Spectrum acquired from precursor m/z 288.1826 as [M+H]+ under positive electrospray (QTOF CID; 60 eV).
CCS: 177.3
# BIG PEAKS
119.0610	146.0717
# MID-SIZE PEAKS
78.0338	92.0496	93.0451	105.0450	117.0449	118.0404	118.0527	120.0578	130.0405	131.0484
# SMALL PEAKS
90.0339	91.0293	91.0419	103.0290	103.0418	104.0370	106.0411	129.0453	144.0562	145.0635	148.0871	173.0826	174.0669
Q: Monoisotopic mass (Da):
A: 287.1746
Q: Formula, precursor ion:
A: C15H22N5O+
Q: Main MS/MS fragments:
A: 146.0717 C8H8N3+; 130.0405 C7H4N3+; 105.0450 C6H5N2+; 92.0496 C6H6N+; 78.0338 C5H4N+
Q: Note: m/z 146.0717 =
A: C8H8N3+
Q: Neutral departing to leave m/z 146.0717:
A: C7H14N2O
Q: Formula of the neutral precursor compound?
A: C15H21N5O
Q: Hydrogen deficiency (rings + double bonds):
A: 8
Q: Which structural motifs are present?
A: amide; secondary amine; pyridine; piperazine; pyrazole
Q: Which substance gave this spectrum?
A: 1-{1,6-dimethyl-1H-pyrazolo[3,4-b]pyridine-4-carbonyl}-3,3-dimethylpiperazine
Q: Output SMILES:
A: Cc1cc(C(=O)N2CCNC(C)(C)C2)c2cnn(C)c2n1
